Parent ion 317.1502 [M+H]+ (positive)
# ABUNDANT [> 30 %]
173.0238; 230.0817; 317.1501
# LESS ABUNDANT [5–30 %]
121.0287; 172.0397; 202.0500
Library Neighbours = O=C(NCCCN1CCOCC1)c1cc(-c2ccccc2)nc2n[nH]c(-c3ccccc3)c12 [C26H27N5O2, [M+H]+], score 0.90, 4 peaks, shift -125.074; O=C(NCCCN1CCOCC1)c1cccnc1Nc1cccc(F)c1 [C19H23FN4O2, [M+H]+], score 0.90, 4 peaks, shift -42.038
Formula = C17H20N2O4
Neutral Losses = C4H9NO (morpholine) to 230.0817
Smiles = O=C(NCCCN1CCOCC1)c1coc2ccccc2c1=O
Instrument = Bruker timsTOF Pro 2
Collision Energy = 20/40/60 eV combined
Ccs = 172.7
